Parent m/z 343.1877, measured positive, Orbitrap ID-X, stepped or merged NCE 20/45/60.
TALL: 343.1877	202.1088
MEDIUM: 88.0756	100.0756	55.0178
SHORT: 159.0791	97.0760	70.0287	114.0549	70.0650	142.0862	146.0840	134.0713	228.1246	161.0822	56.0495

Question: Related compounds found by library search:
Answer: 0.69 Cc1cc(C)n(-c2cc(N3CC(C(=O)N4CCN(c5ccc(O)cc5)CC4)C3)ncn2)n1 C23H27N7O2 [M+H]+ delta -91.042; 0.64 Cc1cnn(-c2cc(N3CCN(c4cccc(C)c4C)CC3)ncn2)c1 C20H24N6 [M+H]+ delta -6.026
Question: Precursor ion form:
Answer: [M+H]+
Question: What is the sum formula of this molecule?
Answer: C17H22N6O2
Question: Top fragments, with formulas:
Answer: 202.1088 C10H12N5+, 100.0756 C5H10NO+, 88.0756 C4H10NO+, 55.0178 C3H3O+
Question: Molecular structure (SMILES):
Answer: c1c(C)nn(-c2cc(N3CC(C(=O)N4CCOCC4)C3)ncn2)c1C
